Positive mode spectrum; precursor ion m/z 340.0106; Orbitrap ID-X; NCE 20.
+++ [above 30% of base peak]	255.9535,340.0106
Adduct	[M+H]+
Formula	C13H14BrN3OS
Precursor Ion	C13H15BrN3OS+
Fragments	255.9535 C8H7BrN3S+
Smiles	CC(C)CC(=O)Nc1nc(-c2ccc(Br)cc2)ns1
Name	N-[3-(4-bromophenyl)-1,2,4-thiadiazol-5-yl]-3-methylbutanamide
